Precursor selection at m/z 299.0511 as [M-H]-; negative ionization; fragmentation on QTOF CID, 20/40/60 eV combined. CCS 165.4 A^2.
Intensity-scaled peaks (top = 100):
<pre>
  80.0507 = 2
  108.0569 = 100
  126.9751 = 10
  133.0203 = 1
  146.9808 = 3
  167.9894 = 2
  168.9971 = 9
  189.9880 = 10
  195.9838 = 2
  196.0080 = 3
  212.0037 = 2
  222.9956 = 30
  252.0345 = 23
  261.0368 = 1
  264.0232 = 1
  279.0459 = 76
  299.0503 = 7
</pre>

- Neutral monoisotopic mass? 300.0589
- What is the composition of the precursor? C12H10ClF2N4O-
- List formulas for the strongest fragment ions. 279.0459 C12H9ClFN4O-; 252.0345 C11H8ClFN3O-; 189.9880 C7H3ClF2NO-; 126.9751 C6HClF-; 108.0569 C5H6N3-
- The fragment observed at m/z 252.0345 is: C11H8ClFN3O-
- Loss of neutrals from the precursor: FH (hydrogen fluoride) to 279.0459
- Predicted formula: C12H11ClF2N4O
- Calc. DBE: 8
- Detected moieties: amide, benzene ring, aryl fluoride, aryl chloride
- Proposed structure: CC(C)(NC(=O)c1cc(F)c(Cl)cc1F)c1nnc[nH]1
